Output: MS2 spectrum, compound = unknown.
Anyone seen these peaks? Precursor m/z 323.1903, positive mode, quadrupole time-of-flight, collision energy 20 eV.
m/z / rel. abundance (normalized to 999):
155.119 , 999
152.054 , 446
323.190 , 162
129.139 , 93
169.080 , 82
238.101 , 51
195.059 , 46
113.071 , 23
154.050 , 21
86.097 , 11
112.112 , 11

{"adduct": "[M+H]+", "neutral_mass": "322.1827", "precursor_ion": "C16H27N4OS+", "fragments": "155.119 C8H15N2O+, 152.054 C8H10NS+, 129.139 C7H17N2+", "formula": "C16H26N4OS", "rdbe": "6", "groups": "tertiary amine; urea; thiazole", "name": "1-[cyclopropyl(5-methyl-1,3-thiazol-2-yl)methyl]-3-{2-[cyclopropyl(ethyl)amino]ethyl}urea", "smiles": "CCN(CCNC(=O)NC(c1ncc(C)s1)C1CC1)C1CC1"}
